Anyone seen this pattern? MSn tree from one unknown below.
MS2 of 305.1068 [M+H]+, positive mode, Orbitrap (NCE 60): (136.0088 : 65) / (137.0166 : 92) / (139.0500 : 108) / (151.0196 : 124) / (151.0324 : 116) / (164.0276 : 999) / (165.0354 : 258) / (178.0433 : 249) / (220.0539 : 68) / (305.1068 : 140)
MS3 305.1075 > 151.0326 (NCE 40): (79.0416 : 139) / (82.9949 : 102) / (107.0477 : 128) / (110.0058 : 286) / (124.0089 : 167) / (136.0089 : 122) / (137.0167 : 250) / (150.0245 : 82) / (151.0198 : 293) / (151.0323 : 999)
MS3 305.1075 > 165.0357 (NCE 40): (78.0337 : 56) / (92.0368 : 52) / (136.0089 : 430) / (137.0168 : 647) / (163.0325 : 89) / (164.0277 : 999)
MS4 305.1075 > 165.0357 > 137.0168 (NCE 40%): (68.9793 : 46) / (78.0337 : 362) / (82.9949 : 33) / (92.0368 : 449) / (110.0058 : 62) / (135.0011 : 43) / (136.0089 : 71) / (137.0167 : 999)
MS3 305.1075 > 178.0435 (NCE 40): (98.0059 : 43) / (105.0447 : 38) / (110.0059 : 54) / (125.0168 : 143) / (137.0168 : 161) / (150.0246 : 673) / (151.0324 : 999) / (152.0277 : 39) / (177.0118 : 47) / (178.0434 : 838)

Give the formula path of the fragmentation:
C14H17N4O2S+ -(C7H10NO2)-> C7H7N3S+ -(CH2N)-> C6H5N2S+
C14H17N4O2S+ -(C6H9NO2)-> C8H8N3S+
{"formula": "C14H16N4O2S", "smiles": "O=C(NC1CC1)C1CN(c2nc3cnccc3s2)CCO1", "name": "N-cyclopropyl-4-{[1,3]thiazolo[4,5-c]pyridin-2-yl}morpholine-2-carboxamide"}
